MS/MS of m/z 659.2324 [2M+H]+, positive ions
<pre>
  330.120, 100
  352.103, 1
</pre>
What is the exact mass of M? 329.1124
Molecular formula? C15H15N5O4
Main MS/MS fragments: 330.120 C15H16N5O4+
MS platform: Bruker timsTOF Pro 2
CE: 20 eV
CCS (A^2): 246.2
